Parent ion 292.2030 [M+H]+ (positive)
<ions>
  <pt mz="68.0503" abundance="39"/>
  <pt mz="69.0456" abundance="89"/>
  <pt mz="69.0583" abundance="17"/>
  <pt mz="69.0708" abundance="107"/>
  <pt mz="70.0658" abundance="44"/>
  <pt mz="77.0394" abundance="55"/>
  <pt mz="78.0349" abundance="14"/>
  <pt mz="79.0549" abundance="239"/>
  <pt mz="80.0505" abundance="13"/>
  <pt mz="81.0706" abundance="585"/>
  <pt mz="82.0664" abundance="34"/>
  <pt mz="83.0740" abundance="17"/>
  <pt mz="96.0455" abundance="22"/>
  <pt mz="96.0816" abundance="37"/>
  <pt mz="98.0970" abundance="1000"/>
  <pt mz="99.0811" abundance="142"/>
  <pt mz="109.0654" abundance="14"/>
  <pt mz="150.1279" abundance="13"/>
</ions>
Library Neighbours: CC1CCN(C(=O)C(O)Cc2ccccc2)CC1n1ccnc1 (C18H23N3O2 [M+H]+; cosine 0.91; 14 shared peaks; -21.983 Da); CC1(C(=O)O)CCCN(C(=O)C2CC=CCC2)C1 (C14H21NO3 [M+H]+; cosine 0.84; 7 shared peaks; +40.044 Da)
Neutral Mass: 291.1947
Formula: C16H25N3O2
Fragments: 99.0811 C6H11O+, 98.0970 C6H12N+, 81.0706 C6H9+, 79.0549 C6H7+, 69.0708 C5H9+
Smiles: CC1CCN(C(=O)C2(O)CCCCC2)CC1n1ccnc1
Instrument: Bruker timsTOF Pro 2
Collision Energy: 60 eV
Ccs: 170.2
